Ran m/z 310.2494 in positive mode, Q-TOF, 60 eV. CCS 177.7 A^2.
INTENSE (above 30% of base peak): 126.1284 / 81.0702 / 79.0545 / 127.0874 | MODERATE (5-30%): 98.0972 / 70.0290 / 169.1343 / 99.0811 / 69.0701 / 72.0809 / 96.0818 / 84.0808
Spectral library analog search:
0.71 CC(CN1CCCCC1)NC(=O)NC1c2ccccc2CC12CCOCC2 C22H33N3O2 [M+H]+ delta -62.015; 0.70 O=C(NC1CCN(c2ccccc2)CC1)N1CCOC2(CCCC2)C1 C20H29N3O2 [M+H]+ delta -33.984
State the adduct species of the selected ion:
[M+H]+
Molecule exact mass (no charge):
309.2416
Which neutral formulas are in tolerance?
C10H31N9S (-0.6 ppm), C17H31N3O2 (+1.6 ppm), C14H32FN3O3 (-2.1 ppm), C10H28FN9O (+6.6 ppm), C15H30F3N3 (+9.5 ppm); 6 CHNOPSFCl formulas within 10 ppm
From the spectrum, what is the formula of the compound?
C17H31N3O2
From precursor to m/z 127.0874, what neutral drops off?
C11H21NO
Assigned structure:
CCN1CCC(NC(=O)N2CCOC3(CCCC3)C2)CC1C
